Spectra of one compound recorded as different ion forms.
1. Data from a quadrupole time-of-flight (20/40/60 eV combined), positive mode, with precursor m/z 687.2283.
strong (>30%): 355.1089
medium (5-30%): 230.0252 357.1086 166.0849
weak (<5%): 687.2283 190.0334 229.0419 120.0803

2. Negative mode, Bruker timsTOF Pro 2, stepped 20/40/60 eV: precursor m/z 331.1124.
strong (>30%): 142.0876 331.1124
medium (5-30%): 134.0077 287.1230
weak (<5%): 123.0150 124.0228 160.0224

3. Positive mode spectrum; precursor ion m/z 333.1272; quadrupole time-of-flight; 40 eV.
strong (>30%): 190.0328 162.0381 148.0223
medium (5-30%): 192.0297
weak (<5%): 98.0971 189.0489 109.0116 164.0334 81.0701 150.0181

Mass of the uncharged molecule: 332.1195 from 687.2283 as [2M+Na]+, 332.1197 from 331.1124 as [M-H]-, 332.1199 from 333.1272 as [M+H]+.
- Molecular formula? C17H20N2O3S
- What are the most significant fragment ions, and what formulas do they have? from the [M+H]+ precursor, 190.0328 C10H8NOS+; 162.0381 C9H8NS+; 148.0223 C8H6NS+; 98.0971 C6H12N+
- Canonical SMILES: O=C(CCc1nc2ccccc2s1)NC1(C(=O)O)CCCCC1
